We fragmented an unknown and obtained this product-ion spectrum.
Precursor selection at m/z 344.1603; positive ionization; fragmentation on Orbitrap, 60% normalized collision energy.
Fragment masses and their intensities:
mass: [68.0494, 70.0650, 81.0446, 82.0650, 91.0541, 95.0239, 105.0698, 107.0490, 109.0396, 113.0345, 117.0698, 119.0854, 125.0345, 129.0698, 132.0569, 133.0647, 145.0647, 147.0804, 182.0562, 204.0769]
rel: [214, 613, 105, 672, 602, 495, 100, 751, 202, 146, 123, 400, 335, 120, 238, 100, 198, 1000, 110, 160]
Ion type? [M+H]+
Formula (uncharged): C18H21N3O4
Inferred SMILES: CCOc1ccc(C2CCCN2C(=O)Cn2ccc(C(=O)O)n2)cc1
